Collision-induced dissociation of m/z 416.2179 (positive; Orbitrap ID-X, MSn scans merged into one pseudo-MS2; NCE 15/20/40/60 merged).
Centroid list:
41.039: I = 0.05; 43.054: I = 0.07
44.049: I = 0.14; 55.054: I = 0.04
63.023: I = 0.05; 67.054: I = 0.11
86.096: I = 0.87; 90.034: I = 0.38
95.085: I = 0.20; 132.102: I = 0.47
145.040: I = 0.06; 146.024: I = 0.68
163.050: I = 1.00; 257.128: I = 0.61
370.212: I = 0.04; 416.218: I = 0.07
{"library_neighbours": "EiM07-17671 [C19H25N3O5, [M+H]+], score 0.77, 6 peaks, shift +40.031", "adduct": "[M+H]+", "candidate_formulas": "C22H29N3O5 (-0.2 ppm), C18H33F3NO4P (+1.7 ppm), C20H34NO6P (-4.2 ppm); 41 CHNOPSFCl formulas within 5 ppm", "formula": "C22H29N3O5", "smiles": "CC(C)CC(NC(=O)C1CCC(Cn2c(=O)[nH]c3ccccc3c2=O)CC1)C(=O)O"}
